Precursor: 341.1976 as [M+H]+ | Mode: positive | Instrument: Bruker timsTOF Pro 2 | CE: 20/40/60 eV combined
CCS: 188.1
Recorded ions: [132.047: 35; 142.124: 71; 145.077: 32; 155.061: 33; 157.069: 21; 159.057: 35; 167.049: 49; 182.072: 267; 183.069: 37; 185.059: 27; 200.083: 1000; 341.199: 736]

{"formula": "C19H24N4O2", "groups": "urea; benzene ring; morpholine; pyrazole", "smiles": "n1c(-c2ccccc2)c(NC(=O)N2CCOC3(CCCC3)C2)cn1C", "name": "N-(1-methyl-3-phenyl-1H-pyrazol-4-yl)-6-oxa-9-azaspiro[4.5]decane-9-carboxamide"}
